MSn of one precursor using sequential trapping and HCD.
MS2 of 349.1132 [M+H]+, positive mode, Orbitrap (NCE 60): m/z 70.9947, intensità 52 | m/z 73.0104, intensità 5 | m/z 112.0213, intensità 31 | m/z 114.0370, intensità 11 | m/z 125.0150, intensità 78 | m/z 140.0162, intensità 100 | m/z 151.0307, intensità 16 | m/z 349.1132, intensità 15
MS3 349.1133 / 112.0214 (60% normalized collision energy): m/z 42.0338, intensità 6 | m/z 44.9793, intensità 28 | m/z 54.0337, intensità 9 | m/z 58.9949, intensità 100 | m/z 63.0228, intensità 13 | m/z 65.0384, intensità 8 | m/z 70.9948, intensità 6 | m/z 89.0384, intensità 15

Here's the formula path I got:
C18H22ClN2OS+, minus C13H16ClNO gives C5H6NS+
1. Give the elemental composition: C18H21ClN2OS
2. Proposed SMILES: C1CCN(C(=O)c2sc(C)nc2C)CC(c2ccc(Cl)cc2)C1
